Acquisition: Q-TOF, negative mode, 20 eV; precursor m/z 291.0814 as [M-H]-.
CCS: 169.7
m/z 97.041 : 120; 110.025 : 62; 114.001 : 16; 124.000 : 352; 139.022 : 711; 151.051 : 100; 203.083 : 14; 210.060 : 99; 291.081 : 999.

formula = C14H16N2O3S
smiles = COc1ccc(SC(C)C(=O)Nc2cc(C)no2)cc1
name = 2-[(4-methoxyphenyl)sulfanyl]-N-(3-methyl-1,2-oxazol-5-yl)propanamide
